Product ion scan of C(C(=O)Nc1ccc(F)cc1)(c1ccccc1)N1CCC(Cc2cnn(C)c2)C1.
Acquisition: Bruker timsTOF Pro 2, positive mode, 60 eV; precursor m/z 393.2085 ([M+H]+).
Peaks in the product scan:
large (over 30%) | 91.055, 95.030 [C6H4F+], 95.061, 122.041 [C7H5FN+], 135.092, 150.036 [C8H5FNO+], 200.088 [C13H11FN+]
medium (5 to 30%) | 94.066, 108.081 [C7H10N+], 118.066 [C8H8N+], 133.077, 149.108 [C9H13N2+], 158.097 [C11H12N+], 166.135, 180.082, 198.072 [C13H9FN+], 254.166
small (up to 5%) | 121.077, 147.092 [C9H11N2+], 185.065
Ion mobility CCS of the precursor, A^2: 194.2
